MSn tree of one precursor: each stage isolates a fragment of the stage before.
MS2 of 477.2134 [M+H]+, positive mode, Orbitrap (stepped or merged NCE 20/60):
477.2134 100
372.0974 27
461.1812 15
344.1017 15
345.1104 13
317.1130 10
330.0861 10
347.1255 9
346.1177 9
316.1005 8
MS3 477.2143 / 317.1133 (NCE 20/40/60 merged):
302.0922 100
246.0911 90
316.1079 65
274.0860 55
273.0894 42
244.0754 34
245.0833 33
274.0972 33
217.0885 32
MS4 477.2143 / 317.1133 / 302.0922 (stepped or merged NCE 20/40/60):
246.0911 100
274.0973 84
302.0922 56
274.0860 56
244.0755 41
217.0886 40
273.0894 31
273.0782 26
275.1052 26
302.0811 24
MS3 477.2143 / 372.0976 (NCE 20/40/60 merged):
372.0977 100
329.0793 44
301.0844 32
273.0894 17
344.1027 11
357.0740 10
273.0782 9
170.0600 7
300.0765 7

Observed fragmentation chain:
C26H29N4O5+, minus C5H15NO gives C21H14N3O4+
formula: C26H28N4O5
class: Phenylpyridines
smiles: n1[nH]c(-c2ccc(OC)cc2)c2c(C(=O)NCCCOC)cc(-c3ccc(OC)c(OC)c3)nc12
